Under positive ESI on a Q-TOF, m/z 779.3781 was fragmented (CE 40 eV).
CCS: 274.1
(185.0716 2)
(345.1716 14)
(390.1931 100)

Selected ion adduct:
[2M+H]+
How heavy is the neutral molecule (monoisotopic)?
389.1852
Empirical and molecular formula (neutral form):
C22H23N5O2
Inferred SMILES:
Cc1cn(-c2ccccc2)nc1C(=O)Nc1ccc2c(c1)CN(CC(N)=O)CC2
Compound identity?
N-[2-(carbamoylmethyl)-1,2,3,4-tetrahydroisoquinolin-7-yl]-4-methyl-1-phenyl-1H-pyrazole-3-carboxamide
